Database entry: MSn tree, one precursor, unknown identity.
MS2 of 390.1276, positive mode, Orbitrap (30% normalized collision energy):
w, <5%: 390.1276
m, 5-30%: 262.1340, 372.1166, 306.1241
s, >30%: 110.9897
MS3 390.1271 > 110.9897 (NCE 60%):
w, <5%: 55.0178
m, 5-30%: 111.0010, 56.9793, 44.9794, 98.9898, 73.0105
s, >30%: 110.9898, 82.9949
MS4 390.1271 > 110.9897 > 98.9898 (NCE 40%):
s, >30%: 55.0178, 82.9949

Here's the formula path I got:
C22H20N3O2S+ -(C17H17N3O)-> C5H3OS+ -(C)-> C4H3OS+
1. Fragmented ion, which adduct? [M+H]+
2. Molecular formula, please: C22H19N3O2S
3. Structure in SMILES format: CC(C)c1ccc(NC(=O)c2cccs2)c(-c2nc3ccccc3[nH]c2=O)c1
